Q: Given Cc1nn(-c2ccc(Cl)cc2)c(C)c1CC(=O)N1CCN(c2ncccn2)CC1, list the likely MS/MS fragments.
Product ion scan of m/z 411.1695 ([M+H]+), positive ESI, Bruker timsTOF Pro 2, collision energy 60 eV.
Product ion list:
115.055 <0.13>; 122.072 <0.34> "C6H8N3+"; 143.073 <0.44>; 178.042 <0.40>; 183.092 <0.14> "C12H11N2+"; 219.069 <1.00> "C12H12ClN2+"
